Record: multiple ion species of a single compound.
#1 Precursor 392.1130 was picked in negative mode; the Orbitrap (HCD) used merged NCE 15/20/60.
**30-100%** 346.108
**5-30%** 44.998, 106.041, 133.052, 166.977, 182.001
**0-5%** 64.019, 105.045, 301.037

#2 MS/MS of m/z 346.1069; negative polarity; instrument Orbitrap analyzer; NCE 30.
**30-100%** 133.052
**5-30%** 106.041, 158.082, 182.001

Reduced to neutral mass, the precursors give 347.1148 from 392.1130 as [M+HCOO]-, 347.1142 from 346.1069 as [M-H]-.
Question: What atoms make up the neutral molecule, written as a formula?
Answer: C16H18ClN5O2
Question: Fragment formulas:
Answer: from the [M-H]- precursor, 182.001 C8H5ClNO2-, 133.052 C6H5N4-
Question: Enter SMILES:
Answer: CCOc1c(Cl)cc(CNc2ccc3nc(C)nn3n2)cc1OC
